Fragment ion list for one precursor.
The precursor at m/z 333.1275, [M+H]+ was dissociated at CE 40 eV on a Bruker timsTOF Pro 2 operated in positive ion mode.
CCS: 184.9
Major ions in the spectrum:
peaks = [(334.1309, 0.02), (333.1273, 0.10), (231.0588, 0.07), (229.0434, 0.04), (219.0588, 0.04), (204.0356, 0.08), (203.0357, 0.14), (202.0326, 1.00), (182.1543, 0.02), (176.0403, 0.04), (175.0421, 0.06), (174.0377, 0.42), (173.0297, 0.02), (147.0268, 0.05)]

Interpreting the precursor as [M+H]+ gives M = 333.1275 - 1.0073, i.e. 332.1202 Da.
74 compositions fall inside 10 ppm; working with C17H20N2O3S (+2.3 ppm; RDBE 9).
Main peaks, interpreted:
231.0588 C12H11N2OS+, loss of C5H10O2
229.0434 C12H9N2OS+, loss of C5H12O2
219.0588 C11H11N2OS+, loss of C6H10O2
204.0356 C10H8N2OS+, loss of C7H13O2
202.0326 C11H8NOS+, loss of C6H13NO2
176.0403 C9H8N2S+, loss of C8H13O3
174.0377 C10H8NS+, loss of C7H13NO3
So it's Cc1nc(-c2cccs2)ccc1C(=O)NCC1(O)CCOC1C, which fits C17H20N2O3S.
